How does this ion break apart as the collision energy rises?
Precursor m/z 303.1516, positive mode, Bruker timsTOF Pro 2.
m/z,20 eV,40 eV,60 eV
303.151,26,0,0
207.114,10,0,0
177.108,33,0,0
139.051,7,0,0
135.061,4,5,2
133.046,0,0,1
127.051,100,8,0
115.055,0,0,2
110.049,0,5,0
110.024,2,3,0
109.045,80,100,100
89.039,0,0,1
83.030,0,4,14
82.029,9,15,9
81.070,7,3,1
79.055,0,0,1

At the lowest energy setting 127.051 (C5H7N2O2+) is the base peak; at the highest, 109.045 (C7H6F+) is.
{"adduct": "[M+H]+", "formula": "C17H19FN2O2", "smiles": "Cc1cc(C(=O)NCC2(c3ccc(F)cc3)CCCC2)on1", "name": "N-{[1-(4-fluorophenyl)cyclopentyl]methyl}-3-methyl-1,2-oxazole-5-carboxamide"}
